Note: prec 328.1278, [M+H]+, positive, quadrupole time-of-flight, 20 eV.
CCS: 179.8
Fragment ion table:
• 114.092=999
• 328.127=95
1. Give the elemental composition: C15H16F3N3O2
2. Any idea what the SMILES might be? OC1CCCN(Cc2nc(-c3ccc(C(F)(F)F)cc3)no2)C1
